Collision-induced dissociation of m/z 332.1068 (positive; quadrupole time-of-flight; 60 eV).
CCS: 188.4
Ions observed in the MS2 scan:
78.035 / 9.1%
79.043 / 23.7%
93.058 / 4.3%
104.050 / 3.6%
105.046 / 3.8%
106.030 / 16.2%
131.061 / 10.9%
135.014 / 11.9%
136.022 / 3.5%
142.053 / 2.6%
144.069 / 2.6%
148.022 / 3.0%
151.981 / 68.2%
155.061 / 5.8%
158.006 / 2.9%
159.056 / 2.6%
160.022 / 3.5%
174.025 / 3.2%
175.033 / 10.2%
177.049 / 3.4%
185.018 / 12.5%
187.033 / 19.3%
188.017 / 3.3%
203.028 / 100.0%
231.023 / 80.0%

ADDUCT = [M+H]+
PRECURSOR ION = C16H18N3O3S+
FORMULA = C16H17N3O3S
RDBE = 10
SMILES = C(=O)(NC1CCCOC1)c1sccc1NC(=O)c1ccncc1
NAME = N-{2-[(oxan-3-yl)carbamoyl]thiophen-3-yl}pyridine-4-carboxamide
